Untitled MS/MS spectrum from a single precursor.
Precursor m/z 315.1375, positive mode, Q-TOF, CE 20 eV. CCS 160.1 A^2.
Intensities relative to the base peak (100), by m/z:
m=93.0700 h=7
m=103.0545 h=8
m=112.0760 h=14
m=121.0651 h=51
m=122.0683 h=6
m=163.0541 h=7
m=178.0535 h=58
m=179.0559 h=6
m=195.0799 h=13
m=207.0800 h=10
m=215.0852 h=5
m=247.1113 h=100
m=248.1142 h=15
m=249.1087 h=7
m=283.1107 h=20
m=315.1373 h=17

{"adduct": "[M+H]+", "formula": "C14H22N2O4S", "smiles": "COC1CCCN(S(=O)(=O)N2CCCC2c2ccco2)C1", "name": "1-{[2-(furan-2-yl)pyrrolidin-1-yl]sulfonyl}-3-methoxypiperidine"}
